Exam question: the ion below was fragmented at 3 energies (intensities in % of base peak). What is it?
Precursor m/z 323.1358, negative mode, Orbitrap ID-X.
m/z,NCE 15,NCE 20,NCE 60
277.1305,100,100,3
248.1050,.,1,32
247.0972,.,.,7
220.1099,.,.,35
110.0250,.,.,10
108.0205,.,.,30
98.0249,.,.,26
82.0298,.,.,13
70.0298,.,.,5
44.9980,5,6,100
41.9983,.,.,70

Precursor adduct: [M+HCOO]-. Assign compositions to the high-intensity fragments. 277.1305 C13H17N4O3-, 248.1050 C12H14N3O3-, 220.1099 C11H14N3O2-, 110.0250 C5H4NO2-, 108.0205 C4H2N3O-, 98.0249 C4H4NO2-, 82.0298 C4H4NO-, 41.9983 CNO-. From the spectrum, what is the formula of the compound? C13H18N4O3. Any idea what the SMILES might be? O=C1CC(C(=O)Nc2cnn(CC3CCCO3)c2)CN1.
